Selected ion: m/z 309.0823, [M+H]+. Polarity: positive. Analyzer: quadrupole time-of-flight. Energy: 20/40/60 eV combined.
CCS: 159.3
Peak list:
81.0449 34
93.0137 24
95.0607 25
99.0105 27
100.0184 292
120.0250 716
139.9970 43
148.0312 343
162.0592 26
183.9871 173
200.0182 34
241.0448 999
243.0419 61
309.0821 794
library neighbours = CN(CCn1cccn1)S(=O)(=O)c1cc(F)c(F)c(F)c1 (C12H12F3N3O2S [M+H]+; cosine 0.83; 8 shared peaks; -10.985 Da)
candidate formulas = C7H19Cl2FN6S (-0.9 ppm), C13H13FN4O2S (+2.3 ppm), C8H13F5N4OS (+6.5 ppm), C10H17N2O7P (-7.5 ppm), C7H13ClF4N6O (-8.2 ppm); 65 CHNOPSFCl formulas within 10 ppm
formula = C13H13FN4O2S
fragments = 241.0448 C10H10FN2O2S+; 120.0250 C7H3FN+; 100.0184 C7H2N+
smiles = CN(CCn1cccn1)S(=O)(=O)c1cccc(F)c1C#N
name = 2-cyano-3-fluoro-N-methyl-N-[2-(1H-pyrazol-1-yl)ethyl]benzene-1-sulfonamide
